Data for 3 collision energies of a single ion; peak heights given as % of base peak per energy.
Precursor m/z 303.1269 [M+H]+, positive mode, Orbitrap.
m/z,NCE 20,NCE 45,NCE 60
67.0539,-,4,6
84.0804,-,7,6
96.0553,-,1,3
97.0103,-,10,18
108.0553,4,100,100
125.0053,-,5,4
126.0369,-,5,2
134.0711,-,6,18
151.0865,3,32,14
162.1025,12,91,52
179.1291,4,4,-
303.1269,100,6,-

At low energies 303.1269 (C15H19N4OS+) dominates the spectrum; 108.0553 (C5H6N3+) does so at high energies.
Q: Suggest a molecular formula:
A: C15H18N4OS
Q: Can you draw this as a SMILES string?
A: O=C(Cc1ccsc1)NCC1CCCN1c1ncccn1
